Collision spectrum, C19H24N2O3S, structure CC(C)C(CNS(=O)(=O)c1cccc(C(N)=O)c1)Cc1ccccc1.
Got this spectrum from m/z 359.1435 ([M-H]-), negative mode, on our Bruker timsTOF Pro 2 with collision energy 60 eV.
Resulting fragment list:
| Peak m/z | I | Ion |
| --- | --- | --- |
| 63.9626 | 13 | O2S- |
| 77.0389 | 6 | C6H5- |
| 79.9812 | 6 | H2NO2S- |
| 92.0504 | 45 | C6H6N- |
| 120.0455 | 100 | C7H6NO- |
| 141.0009 | 16 | C6H5O2S- |
| 156.0122 | 44 | C6H6NO2S- |
| 184.0079 | 27 | C7H6NO3S- |
Ion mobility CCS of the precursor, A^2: 188.3
